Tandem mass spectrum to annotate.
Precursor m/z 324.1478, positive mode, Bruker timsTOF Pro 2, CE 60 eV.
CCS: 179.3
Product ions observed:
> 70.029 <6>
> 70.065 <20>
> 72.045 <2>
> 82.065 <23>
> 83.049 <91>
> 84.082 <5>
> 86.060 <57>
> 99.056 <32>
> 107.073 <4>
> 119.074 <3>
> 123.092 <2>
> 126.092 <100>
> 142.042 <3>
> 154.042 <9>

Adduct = [M+H]+
Neutral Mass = 323.1401
Precursor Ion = C16H23ClN3O2+
Formula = C16H22ClN3O2
Smiles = Cc1cc(Cl)ccc1NC(=O)CN1CCNC(=O)CC1(C)C
